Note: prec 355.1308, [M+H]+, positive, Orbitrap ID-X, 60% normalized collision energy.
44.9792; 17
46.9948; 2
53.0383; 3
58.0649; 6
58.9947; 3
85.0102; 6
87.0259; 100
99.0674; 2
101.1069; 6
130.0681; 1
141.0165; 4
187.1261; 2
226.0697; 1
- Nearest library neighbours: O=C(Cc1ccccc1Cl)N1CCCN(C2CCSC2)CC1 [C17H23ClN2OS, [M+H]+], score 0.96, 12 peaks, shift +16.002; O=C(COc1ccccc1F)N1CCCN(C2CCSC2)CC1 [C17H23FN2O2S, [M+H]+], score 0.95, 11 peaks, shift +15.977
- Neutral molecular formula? C17H23FN2OS2
- Composition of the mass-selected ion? C17H24FN2OS2+
- Give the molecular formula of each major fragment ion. 101.1069 C5H13N2+; 87.0259 C4H7S+; 85.0102 C4H5S+; 58.0649 C3H8N+; 44.9792 CHS+
- Structure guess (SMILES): O=C(CSc1ccc(F)cc1)N1CCCN(C2CCSC2)CC1
- Name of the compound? 2-[(4-fluorophenyl)sulfanyl]-1-[4-(thiolan-3-yl)-1,4-diazepan-1-yl]ethan-1-one
